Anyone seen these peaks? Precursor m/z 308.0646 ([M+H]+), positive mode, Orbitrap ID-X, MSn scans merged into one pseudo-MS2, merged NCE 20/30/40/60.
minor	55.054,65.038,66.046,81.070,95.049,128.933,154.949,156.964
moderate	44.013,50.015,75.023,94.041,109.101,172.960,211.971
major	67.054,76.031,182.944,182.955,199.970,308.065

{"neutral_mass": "307.0572", "formula": "C15H18BrNO", "precursor_ion": "C15H19BrNO+", "fragments": "199.970 C7H7BrNO+, 182.944 C7H4BrO+, 76.031 C6H4+", "groups": "amide, benzene ring, aryl bromide", "smiles": "O=C(NCCC1=CCCCC1)c1ccccc1Br", "name": "2-bromo-N-[2-(1-cyclohexen-1-yl)ethyl]benzamide"}
